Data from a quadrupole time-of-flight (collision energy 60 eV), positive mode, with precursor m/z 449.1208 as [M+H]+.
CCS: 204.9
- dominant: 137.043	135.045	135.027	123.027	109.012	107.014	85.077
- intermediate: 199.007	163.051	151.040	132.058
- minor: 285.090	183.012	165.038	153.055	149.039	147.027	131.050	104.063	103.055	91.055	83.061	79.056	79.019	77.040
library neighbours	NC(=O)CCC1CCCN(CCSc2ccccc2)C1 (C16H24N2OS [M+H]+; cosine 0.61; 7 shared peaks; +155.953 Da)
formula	C21H24N2O5S2
fragments	199.007 C8H7O4S+, 137.043 C8H9S+, 135.045 C8H7O2+, 135.027 C8H7S+, 123.027 C7H7S+, 109.012 C6H5S+, 107.014 C6H3O2+, 85.077 C4H9N2+
groups	amide; sulfonamide; thioether; benzene ring; piperazine
smiles	O=C(CCSc1ccccc1)N1CCN(S(=O)(=O)c2ccc3c(c2)OCCO3)CC1
